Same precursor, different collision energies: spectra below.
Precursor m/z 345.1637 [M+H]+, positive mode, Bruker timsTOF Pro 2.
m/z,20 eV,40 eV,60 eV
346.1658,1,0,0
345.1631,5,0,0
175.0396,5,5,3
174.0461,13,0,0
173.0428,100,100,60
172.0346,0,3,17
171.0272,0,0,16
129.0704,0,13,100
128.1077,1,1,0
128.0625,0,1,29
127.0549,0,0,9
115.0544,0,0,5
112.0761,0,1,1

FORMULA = C19H24N2O2S
SMILES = CC1CN(CC(=O)NC(c2ccccc2)c2cccs2)CC(C)O1
